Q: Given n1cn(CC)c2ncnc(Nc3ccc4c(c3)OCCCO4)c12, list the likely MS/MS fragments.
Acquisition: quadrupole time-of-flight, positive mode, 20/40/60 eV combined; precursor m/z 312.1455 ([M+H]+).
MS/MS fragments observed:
119.0358|3 C5H3N4+; 121.0652|3 C8H9O+; 147.0668|2 C7H7N4+; 186.0779|4; 198.0781|4 C10H8N5+; 214.1093|3; 226.0728|4 C11H8N5O+; 226.1094|2 C12H12N5+; 228.0890|2 C11H10N5O+; 242.0678|4 C11H8N5O2+;
243.0749|2 C11H9N5O2+; 254.1042|4 C13H12N5O+; 256.0836|3 C12H10N5O2+; 270.0992|5 C13H12N5O2+; 284.1148|12 C14H14N5O2+; 312.1471|100 C16H18N5O2+
CCS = 177.1
